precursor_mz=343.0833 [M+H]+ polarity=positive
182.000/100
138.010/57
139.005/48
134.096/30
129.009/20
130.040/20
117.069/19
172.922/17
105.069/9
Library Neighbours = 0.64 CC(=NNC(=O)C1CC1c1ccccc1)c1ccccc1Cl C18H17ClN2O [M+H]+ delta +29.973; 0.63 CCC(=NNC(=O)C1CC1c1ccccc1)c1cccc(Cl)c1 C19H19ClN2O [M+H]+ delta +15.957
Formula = C18H15ClN2O3
Fragments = 182.000 C8H5ClNO2+; 138.010 C7H5ClN+; 134.096 C9H12N+
Rdbe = 12
Smiles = O=C(Cn1c(=O)oc2ccc(Cl)cc21)N1CCc2ccccc2C1
Instrument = Orbitrap ID-X
Collision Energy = 60% (normalized)
